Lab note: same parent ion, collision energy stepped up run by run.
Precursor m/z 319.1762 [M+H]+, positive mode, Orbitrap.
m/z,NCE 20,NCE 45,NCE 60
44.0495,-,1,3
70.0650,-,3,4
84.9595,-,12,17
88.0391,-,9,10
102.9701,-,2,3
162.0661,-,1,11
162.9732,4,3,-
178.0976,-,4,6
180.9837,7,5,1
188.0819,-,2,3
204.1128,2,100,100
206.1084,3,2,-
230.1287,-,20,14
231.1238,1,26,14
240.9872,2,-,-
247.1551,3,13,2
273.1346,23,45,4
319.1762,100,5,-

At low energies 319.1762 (C16H23N4O3+) dominates the spectrum; 204.1128 (C11H14N3O+) does so at high energies.
1. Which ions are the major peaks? 273.1346 C14H17N4O2+; 247.1551 C13H19N4O+; 231.1238 C12H15N4O+; 230.1287 C13H16N3O+; 204.1128 C11H14N3O+; 162.0661 C8H8N3O+
2. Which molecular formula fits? C16H22N4O3
3. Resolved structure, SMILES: CCOC(=O)N1CCN(c2ncc3c(n2)CC(C)CC3=O)CC1
